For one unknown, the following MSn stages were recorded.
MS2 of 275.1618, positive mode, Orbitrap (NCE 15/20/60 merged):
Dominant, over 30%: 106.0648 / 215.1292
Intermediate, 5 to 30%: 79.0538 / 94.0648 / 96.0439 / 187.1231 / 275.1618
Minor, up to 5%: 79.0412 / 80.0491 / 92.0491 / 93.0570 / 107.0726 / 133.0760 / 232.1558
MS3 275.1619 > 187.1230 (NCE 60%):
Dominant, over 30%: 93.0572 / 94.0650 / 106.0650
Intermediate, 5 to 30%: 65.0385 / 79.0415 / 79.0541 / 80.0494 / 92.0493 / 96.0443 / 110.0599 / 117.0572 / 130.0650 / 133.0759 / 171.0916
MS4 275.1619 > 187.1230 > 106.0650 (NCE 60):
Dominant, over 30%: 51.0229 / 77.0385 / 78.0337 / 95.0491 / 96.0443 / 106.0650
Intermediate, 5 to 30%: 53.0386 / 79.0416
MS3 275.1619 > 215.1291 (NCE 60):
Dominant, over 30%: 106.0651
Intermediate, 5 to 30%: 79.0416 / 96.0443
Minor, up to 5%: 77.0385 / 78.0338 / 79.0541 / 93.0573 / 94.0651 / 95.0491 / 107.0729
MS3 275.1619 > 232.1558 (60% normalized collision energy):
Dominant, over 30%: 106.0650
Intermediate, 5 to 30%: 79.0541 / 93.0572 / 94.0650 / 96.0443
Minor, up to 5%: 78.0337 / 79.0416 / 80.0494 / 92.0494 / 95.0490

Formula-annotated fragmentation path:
C13H19N6O+ -(CH4N2O)-> C12H15N4+
C13H19N6O+ -(CHNO)-> C12H18N5+
Q: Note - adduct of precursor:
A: [M+H]+
Q: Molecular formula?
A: C13H18N6O
Q: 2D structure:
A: CC(C)(NC(N)=O)c1cn(CCc2cccnc2)nn1
